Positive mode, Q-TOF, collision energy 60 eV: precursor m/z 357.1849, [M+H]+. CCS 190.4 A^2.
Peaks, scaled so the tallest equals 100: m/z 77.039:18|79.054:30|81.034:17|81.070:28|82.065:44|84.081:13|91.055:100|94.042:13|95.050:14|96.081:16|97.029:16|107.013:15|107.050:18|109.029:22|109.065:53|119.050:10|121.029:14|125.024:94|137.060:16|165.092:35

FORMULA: C17H28N2O4S
SMILES: CCOc1ccc(S(=O)(=O)N2CCCC(CNC)C2)cc1OCC
